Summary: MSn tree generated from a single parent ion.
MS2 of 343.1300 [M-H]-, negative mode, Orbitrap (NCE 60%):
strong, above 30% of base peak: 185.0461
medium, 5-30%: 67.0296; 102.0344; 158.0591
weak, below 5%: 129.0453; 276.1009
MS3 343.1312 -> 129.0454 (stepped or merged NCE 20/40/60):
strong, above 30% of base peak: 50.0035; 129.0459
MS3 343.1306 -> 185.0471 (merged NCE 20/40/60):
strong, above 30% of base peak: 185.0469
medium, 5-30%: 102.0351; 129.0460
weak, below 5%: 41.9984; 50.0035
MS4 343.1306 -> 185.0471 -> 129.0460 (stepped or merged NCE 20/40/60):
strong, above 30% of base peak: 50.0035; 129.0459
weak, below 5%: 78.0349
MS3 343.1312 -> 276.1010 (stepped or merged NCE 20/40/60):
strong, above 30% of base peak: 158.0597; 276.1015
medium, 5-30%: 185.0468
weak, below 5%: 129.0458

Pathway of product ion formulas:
C19H15N6O- -(C11H10N4O)-> C8H5N2-
C19H15N6O- -(C10H10N2)-> C9H5N4O- -(CN2O)-> C8H5N2-
C19H15N6O- -(C3H3N2)-> C16H12N4O-
1. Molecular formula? C19H16N6O
2. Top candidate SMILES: c1cnccc1-c1cc(NC(=O)c2ccc(Cn3cccn3)cc2)n[nH]1
